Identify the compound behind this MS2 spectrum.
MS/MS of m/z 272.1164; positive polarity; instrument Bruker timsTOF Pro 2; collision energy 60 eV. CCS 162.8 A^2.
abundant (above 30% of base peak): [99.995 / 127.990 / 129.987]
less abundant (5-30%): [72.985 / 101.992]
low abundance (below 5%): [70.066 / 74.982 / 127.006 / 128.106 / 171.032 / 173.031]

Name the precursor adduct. [M+H]+. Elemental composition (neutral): C12H18ClN3O2. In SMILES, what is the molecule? N(CCN1CCOCC1C)C(=O)c1cc(Cl)c[nH]1.
